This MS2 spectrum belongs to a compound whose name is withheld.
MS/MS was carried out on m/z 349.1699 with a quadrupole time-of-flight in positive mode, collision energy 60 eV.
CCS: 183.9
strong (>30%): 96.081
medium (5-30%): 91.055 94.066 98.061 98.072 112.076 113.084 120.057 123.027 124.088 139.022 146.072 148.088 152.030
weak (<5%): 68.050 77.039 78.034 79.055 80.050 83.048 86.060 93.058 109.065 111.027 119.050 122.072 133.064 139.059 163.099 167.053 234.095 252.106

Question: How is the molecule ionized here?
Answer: [M+H]+
Question: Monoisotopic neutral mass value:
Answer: 348.1620
Question: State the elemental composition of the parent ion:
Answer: C17H25N4O2S+
Question: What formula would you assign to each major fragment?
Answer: 139.022 C7H7OS+, 124.088 C6H10N3+, 112.076 C6H10NO+, 98.072 C4H8N3+, 98.061 C5H8NO+, 96.081 C6H10N+, 94.066 C6H8N+, 91.055 C7H7+
Question: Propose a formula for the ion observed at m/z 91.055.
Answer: C7H7+
Question: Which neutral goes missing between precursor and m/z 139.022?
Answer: C10H18N4O
Question: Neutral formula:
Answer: C17H24N4O2S
Question: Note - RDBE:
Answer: 8
Question: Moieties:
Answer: alcohol; tertiary amine; thioether; benzene ring; pyrrolidine
Question: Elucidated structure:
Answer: CCc1nc(C2CC(O)CN2CCOc2ccc(SC)cc2)n[nH]1
